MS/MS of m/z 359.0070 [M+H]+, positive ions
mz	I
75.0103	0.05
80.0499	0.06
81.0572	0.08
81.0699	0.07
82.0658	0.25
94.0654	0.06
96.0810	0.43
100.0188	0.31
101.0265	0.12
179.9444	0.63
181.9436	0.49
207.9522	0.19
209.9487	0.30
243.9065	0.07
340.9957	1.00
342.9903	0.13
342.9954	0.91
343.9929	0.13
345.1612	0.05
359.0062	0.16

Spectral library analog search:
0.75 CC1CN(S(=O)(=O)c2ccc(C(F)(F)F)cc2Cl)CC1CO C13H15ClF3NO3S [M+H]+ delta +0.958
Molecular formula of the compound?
C13H15BrN2O3S
Write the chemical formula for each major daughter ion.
340.9957 C13H14BrN2O2S+; 179.9444 C7H3BrN+; 100.0188 C7H2N+; 96.0810 C6H10N+; 82.0658 C5H8N+
Connectivity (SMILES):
CC1CN(S(=O)(=O)c2cc(Br)cc(C#N)c2)CC1CO
Which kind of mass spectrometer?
Bruker timsTOF Pro 2
CE:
20/40/60 eV combined
CCS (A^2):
172.3
